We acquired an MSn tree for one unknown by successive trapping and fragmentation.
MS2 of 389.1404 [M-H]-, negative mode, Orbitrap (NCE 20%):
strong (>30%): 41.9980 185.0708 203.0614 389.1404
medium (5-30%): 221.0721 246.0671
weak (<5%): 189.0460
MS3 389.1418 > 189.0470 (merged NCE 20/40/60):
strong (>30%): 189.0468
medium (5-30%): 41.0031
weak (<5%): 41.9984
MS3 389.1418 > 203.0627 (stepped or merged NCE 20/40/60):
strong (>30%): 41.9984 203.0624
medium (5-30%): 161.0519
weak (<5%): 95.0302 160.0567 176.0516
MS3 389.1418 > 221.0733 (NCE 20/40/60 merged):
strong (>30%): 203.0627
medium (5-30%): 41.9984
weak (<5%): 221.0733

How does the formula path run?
C22H18FN4O2- -(C12H12N2O)-> C10H6FN2O-
C22H18FN4O2- -(C11H10N2O)-> C11H8FN2O-
{"formula": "C22H19FN4O2", "smiles": "O=C(Cn1cnc(-c2ccc(F)cc2)cc1=O)NCCc1c[nH]c2ccccc12"}
